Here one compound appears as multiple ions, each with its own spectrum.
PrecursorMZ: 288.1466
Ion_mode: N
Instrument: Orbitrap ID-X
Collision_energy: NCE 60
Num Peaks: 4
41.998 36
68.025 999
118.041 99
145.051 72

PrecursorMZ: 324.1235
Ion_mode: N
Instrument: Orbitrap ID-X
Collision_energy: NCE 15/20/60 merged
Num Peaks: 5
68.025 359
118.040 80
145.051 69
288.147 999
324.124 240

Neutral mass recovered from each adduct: 289.1539 from 288.1466 as [M-H]-, 289.1541 from 324.1235 as [M+Cl]-.
formula: C14H19N5O2
fragments: from the [M+Cl]- precursor, 288.147 C14H18N5O2-, 68.025 C2H2N3-
smiles: CC(C)(O)C(C)(C)NC(=O)c1ccc(-n2cncn2)nc1
